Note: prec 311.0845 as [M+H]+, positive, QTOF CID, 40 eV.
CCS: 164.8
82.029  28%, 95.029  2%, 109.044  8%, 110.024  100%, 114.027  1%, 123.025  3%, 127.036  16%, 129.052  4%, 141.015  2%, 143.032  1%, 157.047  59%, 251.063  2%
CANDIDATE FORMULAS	C15H8F2N6 (-2.0 ppm), C14H12F2N2O4 (+2.3 ppm), C10H19F4O2PS (-2.3 ppm); 67 CHNOPSFCl formulas within 10 ppm
FORMULA	C14H12F2N2O4
PRECURSOR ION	C14H13F2N2O4+
FRAGMENTS	157.047 C8H7F2O+, 129.052 C7H7F2+, 127.036 C7H5F2+, 110.024 C5H4NO2+, 109.044 C7H6F+
SMILES	C(NC(=O)c1cc(C)no1)(C(=O)OC)c1cc(F)ccc1F
NAME	methyl 2-(2,5-difluorophenyl)-2-[(3-methyl-1,2-oxazol-5-yl)formamido]acetate
